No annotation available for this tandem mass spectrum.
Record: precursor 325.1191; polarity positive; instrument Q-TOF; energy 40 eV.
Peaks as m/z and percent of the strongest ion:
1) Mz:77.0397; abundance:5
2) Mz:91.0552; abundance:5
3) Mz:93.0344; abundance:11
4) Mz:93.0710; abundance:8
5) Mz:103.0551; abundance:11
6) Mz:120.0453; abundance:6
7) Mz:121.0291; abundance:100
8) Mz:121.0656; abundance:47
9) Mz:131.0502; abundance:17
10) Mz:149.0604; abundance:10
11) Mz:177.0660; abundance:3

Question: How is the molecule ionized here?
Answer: [M+H]+
Question: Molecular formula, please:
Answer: C18H16N2O4
Question: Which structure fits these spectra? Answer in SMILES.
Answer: CCOc1ccccc1C(=O)Nc1ccc2c(c1)C(=O)N(C)C2=O
